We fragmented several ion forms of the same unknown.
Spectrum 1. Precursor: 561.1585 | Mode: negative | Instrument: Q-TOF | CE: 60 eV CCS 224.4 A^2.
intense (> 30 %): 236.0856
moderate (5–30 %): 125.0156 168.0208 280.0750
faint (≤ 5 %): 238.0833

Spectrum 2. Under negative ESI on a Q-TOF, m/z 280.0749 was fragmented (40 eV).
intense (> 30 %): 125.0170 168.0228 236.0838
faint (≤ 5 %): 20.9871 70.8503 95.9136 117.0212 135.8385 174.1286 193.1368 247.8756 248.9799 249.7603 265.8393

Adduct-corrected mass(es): 281.0829 from 561.1585 as [2M-H]-; 281.0822 from 280.0749 as [M-H]-.
Q: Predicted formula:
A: C14H16ClNO3
Q: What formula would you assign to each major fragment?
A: from the [2M-H]- precursor, 280.0750 C14H15ClNO3-; 236.0856 C13H15ClNO-; 168.0208 C8H7ClNO-; 125.0156 C7H6Cl-
Q: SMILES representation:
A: Cc1ccc(C(=O)N2CCCC(C(=O)O)C2)cc1Cl
